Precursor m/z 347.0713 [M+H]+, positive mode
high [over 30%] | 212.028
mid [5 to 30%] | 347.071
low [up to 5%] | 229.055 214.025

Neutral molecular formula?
C16H12ClFN4O2
Fragment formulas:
212.028 C10H8ClFNO+
SMILES:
Fc1cc(N2CC(NC(=O)c3cc(C#N)c[nH]3)CC2=O)ccc1Cl
Record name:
N-[1-(4-chloro-3-fluorophenyl)-5-oxopyrrolidin-3-yl]-4-cyano-1H-pyrrole-2-carboxamide
Which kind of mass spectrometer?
Bruker timsTOF Pro 2
CE:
20 eV
Collision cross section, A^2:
187.6
